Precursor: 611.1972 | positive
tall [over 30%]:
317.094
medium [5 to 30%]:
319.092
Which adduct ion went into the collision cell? [2M+Na]+
Best-fit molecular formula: C14H18N2O3S
Instrument: Bruker timsTOF Pro 2
CE: stepped 20/40/60 eV
CCS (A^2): 245.7
